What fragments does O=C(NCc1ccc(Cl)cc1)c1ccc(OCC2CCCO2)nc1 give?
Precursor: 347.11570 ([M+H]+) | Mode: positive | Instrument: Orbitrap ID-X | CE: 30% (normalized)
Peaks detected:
m/z|RelativeIntensity [%]
43.01760|32.1
57.06950|16.5
67.05376|27.9
85.06426|100.0
125.01469|17.8
229.05403|2.2
263.05789|72.8
347.11420|7.7
